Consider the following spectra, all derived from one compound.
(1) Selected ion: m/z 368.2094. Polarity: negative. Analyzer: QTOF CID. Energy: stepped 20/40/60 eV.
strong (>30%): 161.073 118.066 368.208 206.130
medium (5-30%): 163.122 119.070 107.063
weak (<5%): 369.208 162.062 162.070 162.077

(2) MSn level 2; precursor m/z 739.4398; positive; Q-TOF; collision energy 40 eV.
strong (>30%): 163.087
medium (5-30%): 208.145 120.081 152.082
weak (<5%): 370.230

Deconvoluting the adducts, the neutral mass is 369.2167 from 368.2094 as [M-H]-, 369.2163 from 739.4398 as [2M+H]+.
1. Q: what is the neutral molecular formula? C20H27N5O2
2. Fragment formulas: from the [M-H]- precursor, 206.130 C11H16N3O-, 163.122 C10H15N2-, 161.073 C9H9N2O-, 118.066 C8H8N-, 107.063 C6H7N2-
3. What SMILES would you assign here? CC(NC(=O)c1cc(C2CC2)nn1C(C)(C)C)c1ccc(NC(N)=O)cc1
4. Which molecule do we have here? 1-tert-butyl-N-{1-[4-(carbamoylamino)phenyl]ethyl}-3-cyclopropyl-1H-pyrazole-5-carboxamide
